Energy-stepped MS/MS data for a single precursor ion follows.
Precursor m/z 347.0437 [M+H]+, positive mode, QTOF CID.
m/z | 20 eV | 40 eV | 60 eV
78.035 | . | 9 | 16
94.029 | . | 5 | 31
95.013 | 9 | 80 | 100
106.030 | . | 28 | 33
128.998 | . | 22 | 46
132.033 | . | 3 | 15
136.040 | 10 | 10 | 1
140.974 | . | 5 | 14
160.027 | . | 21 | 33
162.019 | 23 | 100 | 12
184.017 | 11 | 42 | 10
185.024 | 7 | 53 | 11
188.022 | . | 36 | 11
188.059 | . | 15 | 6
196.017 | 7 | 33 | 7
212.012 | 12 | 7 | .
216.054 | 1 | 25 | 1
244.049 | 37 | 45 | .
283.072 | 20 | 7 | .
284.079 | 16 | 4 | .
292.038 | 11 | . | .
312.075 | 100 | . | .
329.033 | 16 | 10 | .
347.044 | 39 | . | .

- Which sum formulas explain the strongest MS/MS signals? 329.033 C16H10ClN2O4+; 312.075 C16H12N2O5+; 284.079 C15H12N2O4+; 283.072 C15H11N2O4+; 216.054 C11H8N2O3+; 212.012 C9H7ClNO3+; 196.017 C9H7ClNO2+; 184.017 C8H7ClNO2+
- Formula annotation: C16H11ClN2O5
- Elucidated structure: O=C(Nc1cc2c(cc1Cl)OCCO2)c1cc(-c2ccco2)on1
- Proposed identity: N-(7-chloro-2,3-dihydro-1,4-benzodioxin-6-yl)-5-(furan-2-yl)-1,2-oxazole-3-carboxamide
